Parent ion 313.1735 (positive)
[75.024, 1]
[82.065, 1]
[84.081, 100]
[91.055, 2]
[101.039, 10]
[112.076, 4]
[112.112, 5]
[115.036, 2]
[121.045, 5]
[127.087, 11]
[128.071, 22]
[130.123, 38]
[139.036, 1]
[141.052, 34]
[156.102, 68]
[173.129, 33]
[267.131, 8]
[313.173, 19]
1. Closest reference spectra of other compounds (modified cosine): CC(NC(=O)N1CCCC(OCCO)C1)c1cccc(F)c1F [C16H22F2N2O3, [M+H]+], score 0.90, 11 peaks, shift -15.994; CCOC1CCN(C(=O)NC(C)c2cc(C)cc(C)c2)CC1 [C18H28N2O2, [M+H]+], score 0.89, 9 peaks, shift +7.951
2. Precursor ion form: [M+H]+
3. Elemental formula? C16H22F2N2O2
4. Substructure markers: 84.081 = tetrahydropyridinium (piperidine type)
5. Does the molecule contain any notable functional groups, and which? urea, benzene ring, piperidine, aryl fluoride
6. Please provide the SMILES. CCOC1CCCN(C(=O)NC(C)c2ccc(F)c(F)c2)C1
7. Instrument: Bruker timsTOF Pro 2
8. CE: stepped 20/40/60 eV
